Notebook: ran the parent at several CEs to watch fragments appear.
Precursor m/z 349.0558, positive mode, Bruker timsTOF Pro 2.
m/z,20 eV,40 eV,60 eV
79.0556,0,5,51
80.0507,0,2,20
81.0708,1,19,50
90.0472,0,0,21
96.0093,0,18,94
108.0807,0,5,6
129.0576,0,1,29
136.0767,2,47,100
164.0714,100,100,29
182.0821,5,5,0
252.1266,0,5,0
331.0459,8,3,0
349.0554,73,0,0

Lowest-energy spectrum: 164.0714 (C9H10NO2+) on top. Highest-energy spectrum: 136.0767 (C8H10NO+) on top.
Q: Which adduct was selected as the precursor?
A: [M+H]+
Q: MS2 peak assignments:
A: 164.0714 C9H10NO2+; 136.0767 C8H10NO+; 129.0576 C9H7N+; 96.0093 C4H2NO2+; 90.0472 C7H6+; 80.0507 C5H6N+
Q: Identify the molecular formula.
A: C16H17BrN2O2
Q: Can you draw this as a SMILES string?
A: Cc1cc(Br)ccc1NC(=O)c1coc(C2CCCC2)n1
Q: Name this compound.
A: N-(4-bromo-2-methylphenyl)-2-cyclopentyl-1,3-oxazole-4-carboxamide
